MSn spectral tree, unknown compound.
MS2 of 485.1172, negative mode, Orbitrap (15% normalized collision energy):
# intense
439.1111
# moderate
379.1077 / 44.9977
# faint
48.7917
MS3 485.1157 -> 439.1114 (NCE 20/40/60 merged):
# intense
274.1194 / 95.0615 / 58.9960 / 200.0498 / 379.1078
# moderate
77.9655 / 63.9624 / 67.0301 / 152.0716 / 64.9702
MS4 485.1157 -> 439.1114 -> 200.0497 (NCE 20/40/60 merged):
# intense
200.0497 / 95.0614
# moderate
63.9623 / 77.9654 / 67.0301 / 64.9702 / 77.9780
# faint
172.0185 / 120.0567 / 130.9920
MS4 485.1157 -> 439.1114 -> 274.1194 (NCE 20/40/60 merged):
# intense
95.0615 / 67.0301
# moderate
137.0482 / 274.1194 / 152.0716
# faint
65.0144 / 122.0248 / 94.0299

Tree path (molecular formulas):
C19H25N4O7S2- -(CH2O2)-> C18H23N4O5S2- -(C11H13NO3S)-> C7H10N3O2S-
C19H25N4O7S2- -(CH2O2)-> C18H23N4O5S2- -(C4H7NO2S2)-> C14H16N3O3-
What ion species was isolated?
[M+HCOO]-
Predicted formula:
C18H24N4O5S2
Molecule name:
N-(3,5-DIMETHOXYPHENYL)-1-ETHYL-3-(THIOMORPHOLINE-4-SULFONYL)-1H-PYRAZOLE-4-CARBOXAMIDE
Canonical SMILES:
CCn1cc(C(=O)Nc2cc(OC)cc(OC)c2)c(S(=O)(=O)N2CCSCC2)n1
